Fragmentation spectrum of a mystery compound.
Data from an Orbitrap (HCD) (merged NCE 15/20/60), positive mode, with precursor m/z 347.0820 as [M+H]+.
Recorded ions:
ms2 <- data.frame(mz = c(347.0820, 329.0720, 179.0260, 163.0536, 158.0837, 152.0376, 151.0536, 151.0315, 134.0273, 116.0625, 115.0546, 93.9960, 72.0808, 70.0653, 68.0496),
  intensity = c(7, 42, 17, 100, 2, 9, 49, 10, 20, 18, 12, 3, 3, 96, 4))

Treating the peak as [M+H]+ leaves a neutral of 347.0820 - 1.0073 = 346.0747 Da.
Elemental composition C14H19ClN2O4S (-2.0 ppm, RDBE 6), picked from 58 formulas within 5 ppm.
Proposed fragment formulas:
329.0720 C14H18ClN2O3S+, loss of water (H2O)
179.0260 C10H8ClO+, loss of C4H12N2O3S
163.0536 C5H11N2O2S+, loss of C9H9ClO2
151.0536 C4H11N2O2S+, loss of C10H9ClO2
151.0315 C9H8Cl+, loss of C5H12N2O4S
134.0273 C4H8NO2S+, loss of C10H12ClNO2
116.0625 C9H8+, loss of C5H12ClN2O4S
115.0546 C9H7+, loss of C5H13ClN2O4S
70.0653 C4H8N+, loss of C10H12ClNO4S; pyrrolinium (proline/pyrrolidine immonium)
Identified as O=C(O)C(CNS(=O)(=O)N1CCCC1)Cc1ccc(Cl)cc1 (molecular formula C14H19ClN2O4S).
